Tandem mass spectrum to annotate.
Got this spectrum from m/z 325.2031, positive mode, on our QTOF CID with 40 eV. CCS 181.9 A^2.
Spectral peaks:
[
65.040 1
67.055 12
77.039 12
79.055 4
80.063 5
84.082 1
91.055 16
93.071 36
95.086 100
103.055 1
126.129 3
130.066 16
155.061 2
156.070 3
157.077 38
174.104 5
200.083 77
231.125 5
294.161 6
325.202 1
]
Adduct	[M+H]+
Fragments	200.083 C11H10N3O+, 157.077 C10H9N2+, 95.086 C7H11+
Diagnostic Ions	91.055 = benzyl/tropylium; 77.039 = phenyl
Formula	C19H24N4O
Rdbe	10
Smiles	CN(C(=O)NCc1ccccc1-n1ccnc1)C(C1CC1)C1CC1
